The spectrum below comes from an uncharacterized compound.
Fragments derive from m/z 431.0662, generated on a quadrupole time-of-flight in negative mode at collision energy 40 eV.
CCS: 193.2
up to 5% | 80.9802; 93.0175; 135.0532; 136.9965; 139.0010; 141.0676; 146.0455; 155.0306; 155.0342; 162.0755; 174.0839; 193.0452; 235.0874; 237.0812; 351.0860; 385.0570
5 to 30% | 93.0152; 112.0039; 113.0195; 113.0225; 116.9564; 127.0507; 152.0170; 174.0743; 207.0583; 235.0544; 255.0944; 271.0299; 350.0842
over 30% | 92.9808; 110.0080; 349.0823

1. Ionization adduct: [M+HCOO]-
2. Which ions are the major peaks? 349.0823 C17H15F2N2O2S-; 152.0170 C7H6NOS-; 127.0507 C5H7N2O2-; 113.0225 C6H3F2-; 92.9808 C5HS-
3. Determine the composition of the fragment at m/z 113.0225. C6H3F2-
4. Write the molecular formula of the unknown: C17H17ClF2N2O2S
5. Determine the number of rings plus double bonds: 9
6. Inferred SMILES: O=C(CN1CCOC(c2ccc(F)cc2F)C1)NCc1ccc(Cl)s1
